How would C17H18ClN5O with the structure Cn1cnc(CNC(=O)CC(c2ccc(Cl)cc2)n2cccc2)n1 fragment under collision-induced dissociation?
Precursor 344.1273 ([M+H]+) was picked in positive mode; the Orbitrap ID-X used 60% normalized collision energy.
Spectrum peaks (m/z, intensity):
# M/Z|rel_int|Annotation
69.045|171|
96.056|312|C4H6N3+
113.082|48|C4H9N4+
114.066|1000|
137.015|230|C8H6Cl+
155.073|52|C11H9N+
165.010|290|C9H6ClO+
190.042|137|C11H9ClN+
